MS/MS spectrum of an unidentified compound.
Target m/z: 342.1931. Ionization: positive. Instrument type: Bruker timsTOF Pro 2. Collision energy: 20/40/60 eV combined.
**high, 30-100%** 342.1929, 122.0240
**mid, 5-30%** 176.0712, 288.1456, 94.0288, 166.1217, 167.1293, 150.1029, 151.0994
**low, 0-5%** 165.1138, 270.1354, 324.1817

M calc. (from [M+H]+): 342.1931 - 1.0073 = 341.1858 Da
33 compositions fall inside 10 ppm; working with C18H23N5O2 (+1.9 ppm; RDBE 10).
My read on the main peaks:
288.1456 C14H18N5O2+, loss of C4H6
176.0712 C10H10NO2+, loss of C8H14N4
167.1293 C8H15N4+, loss of C10H9NO2
151.0994 C7H11N4+, loss of C11H13NO2
150.1029 C8H12N3+, loss of C10H12N2O2
122.0240 C6H4NO2+, loss of C12H20N4
94.0288 C5H4NO+, loss of C13H20N4O
ID: Cc1cc(CNC(=O)c2ccc(OCC3CC3)nc2)nc(N(C)C)n1  FORMULA: C18H23N5O2
